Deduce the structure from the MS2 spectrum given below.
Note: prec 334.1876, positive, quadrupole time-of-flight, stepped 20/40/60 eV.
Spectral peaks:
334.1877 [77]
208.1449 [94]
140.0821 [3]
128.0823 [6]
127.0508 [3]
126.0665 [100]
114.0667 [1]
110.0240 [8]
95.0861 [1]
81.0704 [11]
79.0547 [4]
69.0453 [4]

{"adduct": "[M+H]+", "formula": "C16H23N5O3", "smiles": "Cc1conc1C(=O)NC1CCCCC1Cc1nn(C)c(=O)n1C"}
